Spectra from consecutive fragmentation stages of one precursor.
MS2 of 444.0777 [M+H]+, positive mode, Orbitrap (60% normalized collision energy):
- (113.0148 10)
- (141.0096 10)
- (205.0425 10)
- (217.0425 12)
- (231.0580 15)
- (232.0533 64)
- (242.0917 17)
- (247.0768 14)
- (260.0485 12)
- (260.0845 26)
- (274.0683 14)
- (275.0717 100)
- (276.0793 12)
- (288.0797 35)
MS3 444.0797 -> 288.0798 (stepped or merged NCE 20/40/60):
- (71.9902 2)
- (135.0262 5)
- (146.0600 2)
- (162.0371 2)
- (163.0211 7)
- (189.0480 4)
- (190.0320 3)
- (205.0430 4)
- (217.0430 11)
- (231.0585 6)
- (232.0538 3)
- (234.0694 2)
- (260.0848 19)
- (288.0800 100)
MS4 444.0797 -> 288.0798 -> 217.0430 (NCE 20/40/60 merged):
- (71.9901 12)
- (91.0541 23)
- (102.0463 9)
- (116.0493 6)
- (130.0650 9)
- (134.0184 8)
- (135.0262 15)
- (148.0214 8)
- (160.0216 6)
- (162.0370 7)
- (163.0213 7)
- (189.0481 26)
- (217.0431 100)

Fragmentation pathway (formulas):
C21H19ClN3O4S+ -(C7H5ClO2)-> C14H14N3O2S+ -(C3H5NO)-> C11H9N2OS+
Question: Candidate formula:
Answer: C21H18ClN3O4S
Question: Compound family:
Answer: Organoheterocyclic compounds > Benzoxazines > Benzoxazinones
Question: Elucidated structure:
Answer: Cc1sc(NC(=O)COc2ccc(Cl)cc2)nc1-c1ccc2c(c1)NC(=O)C(C)O2
